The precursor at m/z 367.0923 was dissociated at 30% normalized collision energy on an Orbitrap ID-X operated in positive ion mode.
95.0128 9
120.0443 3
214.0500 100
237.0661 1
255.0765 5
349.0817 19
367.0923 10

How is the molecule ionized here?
[M+H]+
MolecularFormula:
C19H14N2O6
Formula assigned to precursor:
C19H15N2O6+
Write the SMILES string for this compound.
c1(C(=O)Nc2ccc(O)c(C(=O)O)c2)cccc(NC(=O)c2ccco2)c1
